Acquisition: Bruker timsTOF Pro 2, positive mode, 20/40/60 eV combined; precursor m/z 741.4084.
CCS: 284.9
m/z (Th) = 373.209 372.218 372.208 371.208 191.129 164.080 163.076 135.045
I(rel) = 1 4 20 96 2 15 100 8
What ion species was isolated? [2M+H]+. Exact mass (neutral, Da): 370.2005. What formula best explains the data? C20H26N4O3. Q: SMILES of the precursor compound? CCOc1ccc(C(=O)N2CCC(NC(=O)c3cnn(C)c3)CC2)cc1C. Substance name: N-[1-(4-ethoxy-3-methylbenzoyl)piperidin-4-yl]-1-methyl-1H-pyrazole-4-carboxamide.
